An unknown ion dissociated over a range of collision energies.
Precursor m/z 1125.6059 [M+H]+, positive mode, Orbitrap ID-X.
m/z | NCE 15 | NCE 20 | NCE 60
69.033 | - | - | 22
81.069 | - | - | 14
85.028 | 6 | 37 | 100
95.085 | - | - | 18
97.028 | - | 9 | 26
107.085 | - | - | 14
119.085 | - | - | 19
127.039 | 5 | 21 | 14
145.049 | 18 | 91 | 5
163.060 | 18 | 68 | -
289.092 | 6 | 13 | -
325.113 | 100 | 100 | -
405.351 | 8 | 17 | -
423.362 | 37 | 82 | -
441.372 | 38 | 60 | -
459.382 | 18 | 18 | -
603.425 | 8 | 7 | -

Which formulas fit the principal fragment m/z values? 163.060 C6H11O5+; 145.049 C6H9O4+; 127.039 C6H7O3+; 97.028 C5H5O2+; 85.028 C4H5O2+; 69.033 C4H5O+. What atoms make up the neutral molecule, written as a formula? C54H92O24. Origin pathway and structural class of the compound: Terpenoids; Triterpenoids; Cucurbitane triterpenoids. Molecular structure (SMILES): CC(CCC(OC1OC(COC2OC(CO)C(O)C(O)C2O)C(O)C(O)C1OC1OC(CO)C(O)C(O)C1O)C(C)(C)O)C1CCC2(C)C3CC=C4C(CCC(OC5OC(CO)C(O)C(O)C5O)C4(C)C)C3(C)C(O)CC12C. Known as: Siamenoside I.
